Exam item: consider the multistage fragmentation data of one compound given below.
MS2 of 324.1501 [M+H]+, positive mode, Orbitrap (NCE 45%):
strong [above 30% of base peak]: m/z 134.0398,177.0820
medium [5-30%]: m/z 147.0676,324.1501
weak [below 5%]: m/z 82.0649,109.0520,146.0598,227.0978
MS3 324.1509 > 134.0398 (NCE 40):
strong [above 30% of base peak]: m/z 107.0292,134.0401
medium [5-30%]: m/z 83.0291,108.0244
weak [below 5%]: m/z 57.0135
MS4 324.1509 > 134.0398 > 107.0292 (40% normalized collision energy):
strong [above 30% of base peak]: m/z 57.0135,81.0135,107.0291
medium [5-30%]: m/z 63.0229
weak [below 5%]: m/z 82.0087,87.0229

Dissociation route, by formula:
C19H19FN3O+ -(C11H14N2O)-> C8H5FN+ -(CHN)-> C7H4F+
Formula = C19H18FN3O
Smiles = N#Cc1ccc(CN2CC3CC(C2)c2cccc(=O)n2C3)c(F)c1
